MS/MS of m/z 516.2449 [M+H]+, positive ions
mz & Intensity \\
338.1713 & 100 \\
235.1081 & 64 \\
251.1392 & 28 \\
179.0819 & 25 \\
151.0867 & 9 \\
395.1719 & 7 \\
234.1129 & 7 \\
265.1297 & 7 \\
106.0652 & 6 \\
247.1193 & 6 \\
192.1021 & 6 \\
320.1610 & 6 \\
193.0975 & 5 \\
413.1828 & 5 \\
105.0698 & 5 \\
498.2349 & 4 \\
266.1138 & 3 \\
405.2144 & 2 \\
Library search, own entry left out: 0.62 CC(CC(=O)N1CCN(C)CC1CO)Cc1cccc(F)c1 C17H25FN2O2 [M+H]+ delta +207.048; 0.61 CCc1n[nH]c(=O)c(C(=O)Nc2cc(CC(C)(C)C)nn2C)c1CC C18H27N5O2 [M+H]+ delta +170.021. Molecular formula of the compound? C25H33N5O7. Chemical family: Peptidomimetics / Hybrid peptides. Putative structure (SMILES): c1(C(=O)NC(CC)C(=O)NC(CO)C(=O)NC(CC(=O)NC(CC)C(=O)O)c2ccccc2)ccc[nH]1. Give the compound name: Asterinin D. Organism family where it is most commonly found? Asteraceae. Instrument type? Orbitrap ID-X. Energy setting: NCE 20%.
